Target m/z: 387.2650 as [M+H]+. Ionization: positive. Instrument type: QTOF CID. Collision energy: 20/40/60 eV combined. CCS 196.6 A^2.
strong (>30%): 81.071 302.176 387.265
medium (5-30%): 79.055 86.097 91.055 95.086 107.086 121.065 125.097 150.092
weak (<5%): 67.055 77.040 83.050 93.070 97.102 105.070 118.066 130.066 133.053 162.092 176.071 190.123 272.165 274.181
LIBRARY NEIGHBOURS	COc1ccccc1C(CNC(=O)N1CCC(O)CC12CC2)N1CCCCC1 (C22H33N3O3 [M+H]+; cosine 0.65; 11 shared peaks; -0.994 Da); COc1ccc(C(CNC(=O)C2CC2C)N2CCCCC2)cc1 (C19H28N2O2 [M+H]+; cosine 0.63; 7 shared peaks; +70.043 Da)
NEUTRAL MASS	386.2569
FORMULA	C23H34N2O3
NEUTRAL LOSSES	C5H11N (piperidine) to 302.176
SMILES	COc1ccccc1C(CNC(=O)C1(C2CC2)CCOCC1)N1CCCCC1
